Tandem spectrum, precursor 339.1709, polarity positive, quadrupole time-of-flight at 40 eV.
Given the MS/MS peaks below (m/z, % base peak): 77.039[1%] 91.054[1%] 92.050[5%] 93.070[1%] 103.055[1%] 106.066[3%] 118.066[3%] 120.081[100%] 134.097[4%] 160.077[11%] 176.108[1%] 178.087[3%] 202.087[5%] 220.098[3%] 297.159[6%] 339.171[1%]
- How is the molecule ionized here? [M+H]+
- NEUTRAL_LOSSES: C2H2O (ketene) to 297.159
- Write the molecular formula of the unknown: C20H22N2O3
- Structure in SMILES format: CC(=O)N1CCCc2cc(C(=O)OCCCc3ccncc3)ccc21
